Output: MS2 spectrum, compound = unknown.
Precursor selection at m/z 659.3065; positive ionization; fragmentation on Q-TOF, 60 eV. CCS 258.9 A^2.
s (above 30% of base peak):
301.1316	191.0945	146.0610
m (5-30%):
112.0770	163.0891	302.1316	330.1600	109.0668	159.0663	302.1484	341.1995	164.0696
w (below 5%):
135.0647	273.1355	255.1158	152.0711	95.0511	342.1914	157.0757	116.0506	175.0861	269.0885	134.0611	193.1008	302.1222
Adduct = [2M+H]+
Formula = C16H19N5O3
Smiles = COc1cccc(-n2cc(NC(=O)C3(C)CCC(=O)NC3)nn2)c1
